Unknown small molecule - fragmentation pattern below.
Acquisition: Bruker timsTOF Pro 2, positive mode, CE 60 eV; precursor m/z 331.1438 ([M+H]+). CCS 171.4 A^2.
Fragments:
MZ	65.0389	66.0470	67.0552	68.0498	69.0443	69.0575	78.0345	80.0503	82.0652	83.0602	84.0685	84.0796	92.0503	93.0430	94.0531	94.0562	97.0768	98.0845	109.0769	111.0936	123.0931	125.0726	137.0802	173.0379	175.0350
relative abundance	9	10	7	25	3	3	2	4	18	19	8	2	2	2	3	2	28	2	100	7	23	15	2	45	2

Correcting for [M+H]+, the parent compound comes out at 331.1438 - 1.0073 = 330.1365 Da.
Elemental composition C13H22N4O4S (+1.1 ppm, RDBE 5), picked from 59 formulas within 10 ppm.
Fragment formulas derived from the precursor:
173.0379 C6H9N2O2S+, loss of C7H14N2O2
125.0726 C6H9N2O+, loss of C7H14N2O3S
123.0931 C7H11N2+, loss of C6H12N2O4S
109.0769 C6H9N2+, loss of C7H14N2O4S
97.0768 C5H9N2+, loss of C8H14N2O4S
84.0685 C4H8N2+, loss of C9H15N2O4S
83.0602 C4H7N2+, loss of C9H16N2O4S
82.0652 C5H8N+, loss of C8H15N3O4S
68.0498 C4H6N+, loss of C9H17N3O4S
Everything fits COCC(=O)N1CCN(S(=O)(=O)c2c(C)nn(C)c2C)CC1, a C13H22N4O4S molecule.
